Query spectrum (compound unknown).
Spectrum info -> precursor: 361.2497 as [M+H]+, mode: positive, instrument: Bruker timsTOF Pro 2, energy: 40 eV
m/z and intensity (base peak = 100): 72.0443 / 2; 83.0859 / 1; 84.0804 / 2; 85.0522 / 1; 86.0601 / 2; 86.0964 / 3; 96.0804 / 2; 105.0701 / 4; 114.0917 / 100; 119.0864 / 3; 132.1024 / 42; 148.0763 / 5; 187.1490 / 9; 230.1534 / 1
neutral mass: 360.2413
precursor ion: C21H33N2O3+
formula: C21H32N2O3
rdbe: 7
smiles: CC(O)C1CN(C(=O)NCCc2ccc(C3CCCCC3)cc2)CCO1
